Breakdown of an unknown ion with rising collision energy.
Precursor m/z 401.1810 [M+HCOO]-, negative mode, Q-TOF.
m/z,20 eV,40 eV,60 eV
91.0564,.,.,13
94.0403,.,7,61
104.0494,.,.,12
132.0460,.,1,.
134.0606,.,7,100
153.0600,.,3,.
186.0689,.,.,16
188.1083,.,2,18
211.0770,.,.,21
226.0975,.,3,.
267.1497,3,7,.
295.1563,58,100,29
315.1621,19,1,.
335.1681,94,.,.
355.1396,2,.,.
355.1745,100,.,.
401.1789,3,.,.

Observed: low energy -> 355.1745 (C17H22F3N4O-) base peak; high energy -> 134.0606 (C8H8NO-) base peak.
FRAGMENTS	355.1745 C17H22F3N4O-; 335.1681 C17H21F2N4O-; 315.1621 C17H20FN4O-; 295.1563 C17H19N4O-; 188.1083 C12H14NO-; 134.0606 C8H8NO-; 104.0494 C7H6N-; 94.0403 C4H4N3-
FORMULA	C17H23F3N4O
NAME	rac-(1R,2R)-N-{[1-(pyridazin-3-yl)pyrrolidin-2-yl]methyl}-2-(trifluoromethyl)cyclohexane-1-carboxamide
SMILES	O=C(NCC1CCCN1c1cccnn1)C1CCCCC1C(F)(F)F
